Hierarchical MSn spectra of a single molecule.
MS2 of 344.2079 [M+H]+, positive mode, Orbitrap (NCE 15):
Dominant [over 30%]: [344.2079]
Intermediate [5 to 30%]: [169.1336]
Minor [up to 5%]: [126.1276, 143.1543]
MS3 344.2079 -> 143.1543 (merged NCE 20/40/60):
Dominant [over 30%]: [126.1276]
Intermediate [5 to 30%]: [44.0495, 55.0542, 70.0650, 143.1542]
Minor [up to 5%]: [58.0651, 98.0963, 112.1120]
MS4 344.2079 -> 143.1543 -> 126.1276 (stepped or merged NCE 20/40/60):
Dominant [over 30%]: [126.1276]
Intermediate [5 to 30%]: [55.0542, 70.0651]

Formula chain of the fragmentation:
C18H26N5O2+ -(C10H7N3O2)-> C8H19N2+ -(H3N)-> C8H16N+
Molecular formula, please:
C18H25N5O2
Compound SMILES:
CN1CCC(CCNC(=O)Nc2cccc(-c3noc(C)n3)c2)CC1
